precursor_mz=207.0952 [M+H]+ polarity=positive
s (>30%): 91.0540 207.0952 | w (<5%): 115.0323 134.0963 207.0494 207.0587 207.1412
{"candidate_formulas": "C11H14N2S (+0.7 ppm), C10H16ClFO (+2.7 ppm), C8H15FN2OS (-4.8 ppm); 4 CHNOPSFCl formulas within 5 ppm", "formula": "C11H14N2S", "fragments": "134.0963 C9H12N+, 115.0323 C4H7N2S+, 91.0540 C7H7+", "neutral_losses": "C7H8 (toluene) to 115.0323", "diagnostic_ions": "91.0540 = benzyl/tropylium", "rdbe": "6", "smiles": "CSC1=NCCN1Cc1ccccc1", "instrument": "Orbitrap ID-X", "collision_energy": "NCE 20"}
